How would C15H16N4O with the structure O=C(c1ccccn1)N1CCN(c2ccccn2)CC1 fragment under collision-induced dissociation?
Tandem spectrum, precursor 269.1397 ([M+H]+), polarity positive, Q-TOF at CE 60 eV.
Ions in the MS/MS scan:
- s (30-100%): 78.0343
- m (5-30%): 105.0458,121.0773
- w (0-5%): 94.0657
CCS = 154.1
